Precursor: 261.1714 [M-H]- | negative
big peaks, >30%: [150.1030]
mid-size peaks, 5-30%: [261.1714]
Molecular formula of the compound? C14H22N4O. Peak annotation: 150.1030 C8H12N3-. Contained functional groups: urea; pyrimidine. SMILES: CC1CC(NC(=O)Nc2cnc(C(C)(C)C)nc2)C1. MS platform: Orbitrap ID-X. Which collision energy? NCE 20.
